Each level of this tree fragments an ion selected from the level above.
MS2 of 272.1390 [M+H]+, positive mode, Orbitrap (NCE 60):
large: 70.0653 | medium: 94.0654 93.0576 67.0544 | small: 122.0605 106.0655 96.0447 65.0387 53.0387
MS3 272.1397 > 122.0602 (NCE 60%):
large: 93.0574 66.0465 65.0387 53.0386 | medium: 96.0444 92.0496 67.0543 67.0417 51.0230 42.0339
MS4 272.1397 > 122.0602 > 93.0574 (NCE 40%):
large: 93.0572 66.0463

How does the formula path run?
C15H18N3O2+ -(C8H10N2O)-> C7H8NO+ -(CHO)-> C6H7N+
Question: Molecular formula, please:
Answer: C15H17N3O2
Question: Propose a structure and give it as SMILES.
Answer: Cc1ccc(NC(=O)N2CCCC2c2ccon2)cc1
